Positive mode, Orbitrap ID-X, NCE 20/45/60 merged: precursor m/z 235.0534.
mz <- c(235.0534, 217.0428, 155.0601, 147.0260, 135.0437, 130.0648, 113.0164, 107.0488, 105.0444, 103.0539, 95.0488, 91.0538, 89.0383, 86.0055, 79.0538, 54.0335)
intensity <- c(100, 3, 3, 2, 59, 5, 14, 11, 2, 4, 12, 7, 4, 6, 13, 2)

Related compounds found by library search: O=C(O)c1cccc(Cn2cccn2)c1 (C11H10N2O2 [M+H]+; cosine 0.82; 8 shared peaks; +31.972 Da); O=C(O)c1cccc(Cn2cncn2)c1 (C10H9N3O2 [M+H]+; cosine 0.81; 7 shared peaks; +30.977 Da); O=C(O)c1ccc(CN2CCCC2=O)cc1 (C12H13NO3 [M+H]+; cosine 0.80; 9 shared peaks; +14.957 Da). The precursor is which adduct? [M+H]+. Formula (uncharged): C11H10N2O2S. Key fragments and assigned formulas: 135.0437 C8H7O2+; 113.0164 C4H5N2S+; 79.0538 C6H7+. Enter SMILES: OC(=O)c1cccc(Cc2cnc(N)s2)c1. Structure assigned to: 3-[(2-amino-1,3-thiazol-5-yl)methyl]benzoic acid.
